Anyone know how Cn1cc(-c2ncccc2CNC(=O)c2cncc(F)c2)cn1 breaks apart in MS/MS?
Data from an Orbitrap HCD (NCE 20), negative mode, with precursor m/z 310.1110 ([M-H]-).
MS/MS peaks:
41.9980=2, 96.0249=8, 139.0305=20, 213.0771=27, 310.1099=100
